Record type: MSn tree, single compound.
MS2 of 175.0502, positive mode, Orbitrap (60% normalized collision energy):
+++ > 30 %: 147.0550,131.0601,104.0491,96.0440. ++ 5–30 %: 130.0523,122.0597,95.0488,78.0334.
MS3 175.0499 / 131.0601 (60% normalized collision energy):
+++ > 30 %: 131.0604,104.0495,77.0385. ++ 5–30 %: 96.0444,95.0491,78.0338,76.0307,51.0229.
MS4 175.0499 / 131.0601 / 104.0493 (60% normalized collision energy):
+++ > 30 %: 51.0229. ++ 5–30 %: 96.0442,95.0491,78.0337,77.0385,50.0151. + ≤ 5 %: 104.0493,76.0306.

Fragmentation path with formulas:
C9H7N2O2+, minus CO2 gives C8H7N2+, minus CHN gives C7H6N+
Precursor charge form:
[M+H]+
Determine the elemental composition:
C9H6N2O2
Please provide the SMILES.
O=C(O)c1ccnc2ncccc12
